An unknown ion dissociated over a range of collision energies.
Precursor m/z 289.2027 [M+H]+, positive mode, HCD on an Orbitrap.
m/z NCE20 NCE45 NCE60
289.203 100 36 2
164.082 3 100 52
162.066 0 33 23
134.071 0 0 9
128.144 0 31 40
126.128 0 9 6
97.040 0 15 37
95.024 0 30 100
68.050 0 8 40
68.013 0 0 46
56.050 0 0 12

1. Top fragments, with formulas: 164.082 C8H10N3O+, 162.066 C8H8N3O+, 128.144 C8H18N+, 68.050 C4H6N+, 68.013 C3H2NO+, 56.050 C3H6N+
2. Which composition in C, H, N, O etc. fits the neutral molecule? C16H24N4O
3. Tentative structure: CCC1(C)CCN(C(=O)c2cnc(C3CC3)nc2N)CC1
